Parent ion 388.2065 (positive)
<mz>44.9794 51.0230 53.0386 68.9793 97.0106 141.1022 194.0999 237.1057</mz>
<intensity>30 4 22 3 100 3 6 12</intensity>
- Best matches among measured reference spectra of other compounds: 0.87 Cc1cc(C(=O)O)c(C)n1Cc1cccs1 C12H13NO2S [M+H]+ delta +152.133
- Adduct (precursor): [M+H]+
- What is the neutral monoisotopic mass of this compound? 387.1980
- So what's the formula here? C21H29N3O2S
- What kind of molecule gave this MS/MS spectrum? Phenol ethers / Anisoles
- Can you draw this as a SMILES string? COc1ccc(CCNC(=O)NCC2CCN(Cc3ccsc3)CC2)cc1
- Instrument: Orbitrap ID-X, MSn scans merged into one pseudo-MS2
- Collision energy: NCE 20/30/40/60 merged
